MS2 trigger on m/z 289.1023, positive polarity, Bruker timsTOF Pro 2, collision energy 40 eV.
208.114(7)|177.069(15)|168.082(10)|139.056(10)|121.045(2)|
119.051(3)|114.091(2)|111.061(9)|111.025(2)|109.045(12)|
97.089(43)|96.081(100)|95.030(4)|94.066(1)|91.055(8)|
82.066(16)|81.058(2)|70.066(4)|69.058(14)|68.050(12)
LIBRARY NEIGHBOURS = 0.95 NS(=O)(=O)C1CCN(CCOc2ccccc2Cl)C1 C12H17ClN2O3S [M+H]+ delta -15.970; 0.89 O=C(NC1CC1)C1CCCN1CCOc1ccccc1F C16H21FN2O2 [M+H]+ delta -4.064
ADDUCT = [M+H]+
CANDIDATE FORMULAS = C12H17FN2O3S (+2.2 ppm), C11H16N2O7 (-2.5 ppm), C12H20ClF3S (+8.3 ppm), C12H14F2N2O4 (+9.9 ppm); 44 CHNOPSFCl formulas within 10 ppm
FORMULA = C12H17FN2O3S
FRAGMENTS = 97.089 C6H11N+; 96.081 C6H10N+; 82.066 C5H8N+
DIAGNOSTIC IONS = 109.045 = fluorobenzyl; 70.066 = pyrrolinium (proline/pyrrolidine immonium)
GROUPS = tertiary amine; sulfonamide; benzene ring; pyrrolidine; aryl fluoride
SMILES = O(CCN1CCC(S(N)(=O)=O)C1)c1ccc(F)cc1
